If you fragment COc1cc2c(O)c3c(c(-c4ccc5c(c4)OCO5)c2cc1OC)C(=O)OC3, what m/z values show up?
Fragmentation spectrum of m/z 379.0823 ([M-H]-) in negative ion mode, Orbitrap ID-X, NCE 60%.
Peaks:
abundant [>30%]: 319.0602 [C19H11O5-],304.0367 [C18H8O5-],289.0498 [C18H9O4-],276.0418 [C17H8O4-],275.0341. less abundant [5-30%]: 305.0447 [C18H9O5-],291.0654 [C18H11O4-],290.0576 [C18H10O4-],277.0497 [C17H9O4-],273.0548 [C18H9O3-],262.0625 [C17H10O3-],261.0546 [C17H9O3-],260.0470 [C17H8O3-],258.0312 [C17H6O3-],249.0911 [C17H13O2-],249.0548,248.0832 [C17H12O2-],247.0390,233.0599,219.0443.
